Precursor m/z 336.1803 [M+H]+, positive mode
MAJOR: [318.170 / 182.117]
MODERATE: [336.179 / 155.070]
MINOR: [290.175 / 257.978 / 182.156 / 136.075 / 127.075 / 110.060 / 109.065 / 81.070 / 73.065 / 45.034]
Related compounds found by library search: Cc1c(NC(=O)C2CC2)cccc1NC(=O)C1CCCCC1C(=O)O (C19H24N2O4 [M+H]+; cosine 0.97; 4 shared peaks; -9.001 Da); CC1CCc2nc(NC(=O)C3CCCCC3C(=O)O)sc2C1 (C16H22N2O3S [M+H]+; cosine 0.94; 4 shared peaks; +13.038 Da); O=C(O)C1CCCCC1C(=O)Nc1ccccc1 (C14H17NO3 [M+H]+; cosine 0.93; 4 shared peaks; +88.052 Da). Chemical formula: C18H25NO5. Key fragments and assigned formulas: 318.170 C18H24NO4+; 182.117 C10H16NO2+; 155.070 C8H11O3+. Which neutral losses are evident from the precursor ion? H2O (water) to 318.170. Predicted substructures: carboxylic acid; amide; benzene ring. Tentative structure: CCOCCOc1cccc(NC(=O)C2CCCCC2C(=O)O)c1. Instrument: Orbitrap ID-X. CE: NCE 15.
